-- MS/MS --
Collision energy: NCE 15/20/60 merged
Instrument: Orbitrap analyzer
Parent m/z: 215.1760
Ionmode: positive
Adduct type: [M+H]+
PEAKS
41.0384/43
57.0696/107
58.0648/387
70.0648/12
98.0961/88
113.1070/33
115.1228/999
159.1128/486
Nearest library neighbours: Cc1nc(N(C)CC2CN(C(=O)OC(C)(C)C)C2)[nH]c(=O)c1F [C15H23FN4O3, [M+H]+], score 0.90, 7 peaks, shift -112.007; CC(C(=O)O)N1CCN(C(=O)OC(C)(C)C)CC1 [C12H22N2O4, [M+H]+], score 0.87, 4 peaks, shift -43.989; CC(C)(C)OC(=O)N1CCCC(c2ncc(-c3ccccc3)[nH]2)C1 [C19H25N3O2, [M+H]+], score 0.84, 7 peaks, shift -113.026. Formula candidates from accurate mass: C11H22N2O2 (+2.8 ppm). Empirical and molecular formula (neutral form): C11H22N2O2. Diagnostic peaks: 57.0696 = butyl cation. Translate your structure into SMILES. CC1CN(C(=O)OC(C)(C)C)C(C)CN1.
